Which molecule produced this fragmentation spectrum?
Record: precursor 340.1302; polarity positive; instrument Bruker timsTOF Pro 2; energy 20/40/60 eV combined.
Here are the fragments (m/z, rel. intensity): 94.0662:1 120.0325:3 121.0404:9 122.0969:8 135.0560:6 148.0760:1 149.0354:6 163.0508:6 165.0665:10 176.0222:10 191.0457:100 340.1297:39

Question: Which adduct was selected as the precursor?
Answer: [M+H]+
Question: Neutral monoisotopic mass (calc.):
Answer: 339.1219
Question: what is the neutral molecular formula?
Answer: C18H17N3O4
Question: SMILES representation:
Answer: CCc1ccccc1NC(=O)C(=O)Nc1ccc2c(c1)oc(=O)n2C
Question: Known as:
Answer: N'-(2-ethylphenyl)-N-(3-methyl-2-oxo-2,3-dihydro-1,3-benzoxazol-6-yl)ethanediamide
